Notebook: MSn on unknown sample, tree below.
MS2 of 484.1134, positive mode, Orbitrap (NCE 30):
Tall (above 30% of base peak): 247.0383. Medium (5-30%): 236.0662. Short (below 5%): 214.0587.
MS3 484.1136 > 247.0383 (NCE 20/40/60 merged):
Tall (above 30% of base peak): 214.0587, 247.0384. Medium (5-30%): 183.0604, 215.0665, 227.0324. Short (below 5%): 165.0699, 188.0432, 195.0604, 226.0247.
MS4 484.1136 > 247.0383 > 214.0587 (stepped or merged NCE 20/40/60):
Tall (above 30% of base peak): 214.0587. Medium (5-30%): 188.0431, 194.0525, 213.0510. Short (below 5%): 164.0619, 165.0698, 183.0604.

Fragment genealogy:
C24H20F2N3O4S+ -(C10H11N3O4)-> C14H9F2S+ -(HS)-> C14H8F2+
1. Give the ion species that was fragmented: [M+H]+
2. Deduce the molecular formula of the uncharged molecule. C24H19F2N3O4S
3. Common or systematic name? Baloxavir
4. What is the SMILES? C1CN2C(=O)c3c(O)c(=O)ccn3N(C3c4ccccc4SCc4c3ccc(F)c4F)C2CO1
